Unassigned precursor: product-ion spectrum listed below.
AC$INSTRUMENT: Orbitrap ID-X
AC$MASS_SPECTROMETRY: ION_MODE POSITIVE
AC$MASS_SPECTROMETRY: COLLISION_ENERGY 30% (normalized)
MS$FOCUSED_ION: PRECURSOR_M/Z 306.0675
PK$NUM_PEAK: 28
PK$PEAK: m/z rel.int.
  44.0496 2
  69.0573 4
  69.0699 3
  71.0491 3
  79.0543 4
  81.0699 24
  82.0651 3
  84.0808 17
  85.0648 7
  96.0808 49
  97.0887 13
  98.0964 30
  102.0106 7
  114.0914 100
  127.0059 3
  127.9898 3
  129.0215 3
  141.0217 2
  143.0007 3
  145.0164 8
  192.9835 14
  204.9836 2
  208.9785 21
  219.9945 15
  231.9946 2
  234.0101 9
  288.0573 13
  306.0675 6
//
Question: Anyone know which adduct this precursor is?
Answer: [M+H]+
Question: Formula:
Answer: C11H16ClN3O3S
Question: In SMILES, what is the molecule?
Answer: Nc1ncc(Cl)cc1S(=O)(=O)N1CCCC(O)CC1
